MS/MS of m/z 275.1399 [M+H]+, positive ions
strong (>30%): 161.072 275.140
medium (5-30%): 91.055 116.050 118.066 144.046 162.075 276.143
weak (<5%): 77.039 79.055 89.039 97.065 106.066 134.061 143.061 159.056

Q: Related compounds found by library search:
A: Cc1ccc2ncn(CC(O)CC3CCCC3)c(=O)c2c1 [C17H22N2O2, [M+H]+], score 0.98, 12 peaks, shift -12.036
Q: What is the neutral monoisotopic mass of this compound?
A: 274.1317
Q: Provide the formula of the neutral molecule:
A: C15H18N2O3
Q: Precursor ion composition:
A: C15H19N2O3+
Q: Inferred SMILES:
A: Cc1cccc2c(=O)n(CC3(O)CCCOC3)cnc12
Q: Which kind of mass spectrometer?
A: Bruker timsTOF Pro 2
Q: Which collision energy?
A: stepped 20/40/60 eV
Q: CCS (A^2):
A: 161.4
